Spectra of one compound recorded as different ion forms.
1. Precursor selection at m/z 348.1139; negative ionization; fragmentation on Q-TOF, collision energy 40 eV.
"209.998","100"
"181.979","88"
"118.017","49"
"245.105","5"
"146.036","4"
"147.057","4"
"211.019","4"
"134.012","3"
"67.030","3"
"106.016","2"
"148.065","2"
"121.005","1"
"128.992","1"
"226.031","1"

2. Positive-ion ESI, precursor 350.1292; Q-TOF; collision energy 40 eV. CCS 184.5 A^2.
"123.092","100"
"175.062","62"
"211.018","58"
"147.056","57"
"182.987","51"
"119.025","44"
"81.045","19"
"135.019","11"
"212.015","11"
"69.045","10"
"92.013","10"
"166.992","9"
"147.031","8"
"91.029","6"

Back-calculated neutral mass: 349.1212 from 348.1139 as [M-H]-; 349.1219 from 350.1292 as [M+H]+.
Deduce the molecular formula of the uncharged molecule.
C15H19N5O3S
Major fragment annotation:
from the [M-H]- precursor, 211.019 C8H7N2O3S-, 209.998 C7H4N3O3S-, 147.057 C8H7N2O-, 67.030 C3H3N2-
In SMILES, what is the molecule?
CCc1noc2ncc(S(=O)(=O)NCC(C)Cn3cccn3)cc12
